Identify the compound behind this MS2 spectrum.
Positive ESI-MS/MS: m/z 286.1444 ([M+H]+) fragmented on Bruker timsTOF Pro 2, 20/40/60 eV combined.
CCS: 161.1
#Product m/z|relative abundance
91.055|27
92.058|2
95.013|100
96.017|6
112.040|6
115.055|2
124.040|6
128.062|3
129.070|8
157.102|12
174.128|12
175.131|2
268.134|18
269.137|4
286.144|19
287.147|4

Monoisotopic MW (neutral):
285.1365
Q: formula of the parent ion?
C17H20NO3+
Which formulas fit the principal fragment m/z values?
268.134 C17H18NO2+; 174.128 C12H16N+; 157.102 C12H13+; 95.013 C5H3O2+; 91.055 C7H7+
State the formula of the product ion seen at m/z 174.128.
C12H16N+
Identify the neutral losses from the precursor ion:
H2O (water) to 268.134
Can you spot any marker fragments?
91.055 = benzyl/tropylium
Formula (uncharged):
C17H19NO3
What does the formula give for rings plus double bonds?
9
Which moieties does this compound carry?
amide; alcohol; benzene ring; pyrrolidine; furan
Canonical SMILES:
O=C(c1ccoc1)N1CCCC1(CO)Cc1ccccc1
